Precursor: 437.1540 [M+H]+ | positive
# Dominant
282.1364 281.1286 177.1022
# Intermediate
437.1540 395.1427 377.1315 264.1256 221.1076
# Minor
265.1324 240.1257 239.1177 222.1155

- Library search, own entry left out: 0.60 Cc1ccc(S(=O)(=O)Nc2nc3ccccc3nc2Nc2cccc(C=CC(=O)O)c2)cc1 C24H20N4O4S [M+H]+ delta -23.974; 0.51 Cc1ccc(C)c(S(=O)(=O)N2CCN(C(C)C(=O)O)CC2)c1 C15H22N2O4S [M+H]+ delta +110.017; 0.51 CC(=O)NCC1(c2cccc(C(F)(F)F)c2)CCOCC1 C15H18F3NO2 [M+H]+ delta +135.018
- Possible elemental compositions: C14H33N2O7PS2 (+0.1 ppm), C19H27F3N2O2S2 (+0.3 ppm), C24H24N2O4S (+2.4 ppm), C13H25Cl2F3N8O (-3.0 ppm); 120 CHNOPSFCl formulas within 5 ppm
- What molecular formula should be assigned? C24H24N2O4S
- Assigned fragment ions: 377.1315 C22H21N2O2S+; 282.1364 C17H18N2O2+; 281.1286 C17H17N2O2+; 221.1076 C15H13N2+; 177.1022 C10H13N2O+
- In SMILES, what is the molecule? CC(=O)Nc1ccc(C)cc1N(CC(=O)c1ccccc1)S(=O)(=O)c1ccc(C)cc1
- Which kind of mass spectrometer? Orbitrap ID-X
- Collision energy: NCE 15
